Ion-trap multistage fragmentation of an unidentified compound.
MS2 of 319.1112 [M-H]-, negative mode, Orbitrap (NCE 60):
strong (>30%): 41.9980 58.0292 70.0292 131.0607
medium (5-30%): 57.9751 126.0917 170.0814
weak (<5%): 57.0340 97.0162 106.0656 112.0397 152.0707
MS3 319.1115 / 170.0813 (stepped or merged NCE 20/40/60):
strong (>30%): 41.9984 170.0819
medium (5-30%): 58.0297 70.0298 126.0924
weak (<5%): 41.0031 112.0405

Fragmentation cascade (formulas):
C16H19N2O3S-, minus C8H7NS gives C8H12NO3-
Formula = C16H20N2O3S
Smiles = Cc1cccc(NC(=S)NC(=O)CC2CC(C)(C)OC2=O)c1
Name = N-[(5,5-dimethyl-2-oxotetrahydrofuran-3-yl)acetyl]-N'-(3-methylphenyl)thiourea
